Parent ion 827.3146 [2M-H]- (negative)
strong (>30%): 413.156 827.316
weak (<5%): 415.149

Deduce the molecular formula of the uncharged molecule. C22H26N2O4S. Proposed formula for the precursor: C44H51N4O8S2-. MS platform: Bruker timsTOF Pro 2. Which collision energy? 20 eV. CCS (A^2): 270.8.
